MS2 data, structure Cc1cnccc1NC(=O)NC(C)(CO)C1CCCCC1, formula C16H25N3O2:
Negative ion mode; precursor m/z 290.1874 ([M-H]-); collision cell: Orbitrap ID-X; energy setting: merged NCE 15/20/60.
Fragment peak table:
41.998 17 CNO-
107.061 72 C6H7N2-
182.118 100 C10H16NO2-
290.187 14 C16H24N3O2-
